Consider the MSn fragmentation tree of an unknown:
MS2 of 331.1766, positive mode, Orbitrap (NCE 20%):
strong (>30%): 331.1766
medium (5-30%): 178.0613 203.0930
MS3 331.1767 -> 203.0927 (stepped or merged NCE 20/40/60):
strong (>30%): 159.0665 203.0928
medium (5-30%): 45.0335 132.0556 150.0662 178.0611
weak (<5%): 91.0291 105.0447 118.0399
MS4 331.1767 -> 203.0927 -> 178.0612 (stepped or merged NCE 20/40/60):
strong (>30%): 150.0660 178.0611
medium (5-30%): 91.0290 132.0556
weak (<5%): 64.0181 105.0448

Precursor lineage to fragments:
C17H23N4O3+ -(C7H12O2)-> C10H11N4O+
Q: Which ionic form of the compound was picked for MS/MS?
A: [M+H]+
Q: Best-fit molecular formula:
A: C17H22N4O3
Q: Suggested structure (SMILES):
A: Cn1cnc2c(C(=O)N3CCOCC4(CCOCC4)C3)ccnc21
